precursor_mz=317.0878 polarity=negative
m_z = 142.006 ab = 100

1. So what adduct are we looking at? [M-H]-
2. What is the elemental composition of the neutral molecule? C14H17ClF2N2O2
3. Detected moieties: amide; phenol; tertiary amine; benzene ring; piperidine; aryl chloride
4. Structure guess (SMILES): O=C(Nc1cccc(Cl)c1O)C1CCN(CC(F)F)CC1
5. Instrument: Bruker timsTOF Pro 2
6. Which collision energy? 40 eV
7. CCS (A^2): 175.9
